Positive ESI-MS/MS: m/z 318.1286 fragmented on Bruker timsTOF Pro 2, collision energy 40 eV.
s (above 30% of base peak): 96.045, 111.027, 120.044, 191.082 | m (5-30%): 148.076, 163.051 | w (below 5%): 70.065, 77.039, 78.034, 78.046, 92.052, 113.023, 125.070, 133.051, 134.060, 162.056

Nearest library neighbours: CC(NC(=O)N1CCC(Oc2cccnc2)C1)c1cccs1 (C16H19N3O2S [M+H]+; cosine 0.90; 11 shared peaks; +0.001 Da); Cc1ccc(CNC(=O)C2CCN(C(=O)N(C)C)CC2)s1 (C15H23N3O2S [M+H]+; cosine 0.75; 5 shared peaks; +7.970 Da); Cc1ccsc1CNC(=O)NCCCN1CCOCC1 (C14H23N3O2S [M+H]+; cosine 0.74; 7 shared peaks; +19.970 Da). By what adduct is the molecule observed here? [M+H]+. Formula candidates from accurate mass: C21H16FNO (-0.8 ppm), C9H19F3N5O2P (-4.8 ppm), C16H19N3O2S (+4.8 ppm); 49 CHNOPSFCl formulas within 10 ppm. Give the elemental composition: C16H19N3O2S. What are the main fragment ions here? 191.082 C10H11N2O2+, 163.051 C8H7N2O2+, 120.044 C7H6NO+, 111.027 C6H7S+, 96.045 C5H6NO+. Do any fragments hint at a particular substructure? 70.065 = pyrrolinium (proline/pyrrolidine immonium). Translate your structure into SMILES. Cc1ccc(CNC(=O)N2CCC(Oc3cccnc3)C2)s1. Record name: N-[(5-methylthiophen-2-yl)methyl]-3-(pyridin-3-yloxy)pyrrolidine-1-carboxamide.
